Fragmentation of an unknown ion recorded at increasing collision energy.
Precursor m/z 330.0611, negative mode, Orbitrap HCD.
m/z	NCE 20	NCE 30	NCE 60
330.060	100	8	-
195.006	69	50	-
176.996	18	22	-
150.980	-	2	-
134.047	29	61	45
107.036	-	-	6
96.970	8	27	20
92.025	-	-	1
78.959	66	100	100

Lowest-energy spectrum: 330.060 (C10H13N5O6P-) on top. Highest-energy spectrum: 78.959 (O3P-) on top.
Q: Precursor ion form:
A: [M-H]-
Q: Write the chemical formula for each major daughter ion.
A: 195.006 C5H8O6P-; 176.996 C5H6O5P-; 134.047 C5H4N5-; 96.970 H2O4P-; 78.959 O3P-
Q: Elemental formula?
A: C10H14N5O6P
Q: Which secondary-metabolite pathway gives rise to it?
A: Carbohydrates / Nucleosides / Purine nucleos(t)ides
Q: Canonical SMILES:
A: OP(=O)(O)OCC1OC(n2cnc3c(N)ncnc32)CC1O
